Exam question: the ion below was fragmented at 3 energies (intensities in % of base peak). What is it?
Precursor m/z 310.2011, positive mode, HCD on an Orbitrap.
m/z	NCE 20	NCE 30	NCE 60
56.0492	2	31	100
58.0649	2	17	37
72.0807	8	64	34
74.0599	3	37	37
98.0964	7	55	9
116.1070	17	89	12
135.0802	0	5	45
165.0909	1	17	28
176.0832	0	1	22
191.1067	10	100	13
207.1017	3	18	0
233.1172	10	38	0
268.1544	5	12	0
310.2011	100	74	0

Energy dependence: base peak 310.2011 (C17H28NO4+) at low CE -> 56.0492 (C3H6N+) at high CE.
{"adduct": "[M+H]+", "fragments": "268.1544 C14H22NO4+, 233.1172 C14H17O3+, 207.1017 C12H15O3+, 191.1067 C12H15O2+, 176.0832 C11H12O2+, 165.0909 C10H13O2+, 135.0802 C9H11O+, 116.1070 C6H14NO+", "formula": "C17H27NO4", "name": "Metipranolol", "smiles": "CC(=O)Oc1c(C)cc(OCC(O)CNC(C)C)c(C)c1C"}
